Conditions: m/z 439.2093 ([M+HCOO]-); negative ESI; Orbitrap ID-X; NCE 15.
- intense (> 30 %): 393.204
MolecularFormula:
C21H26N6O2
What's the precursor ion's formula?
C22H27N6O4-
Write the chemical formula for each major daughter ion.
393.204 C21H25N6O2-
Functional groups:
amide, benzene ring, imidazole, pyrimidine
Q: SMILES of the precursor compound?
CCCCOc1ccc(C(=O)NCCNc2cc(-n3ccnc3C)ncn2)cc1
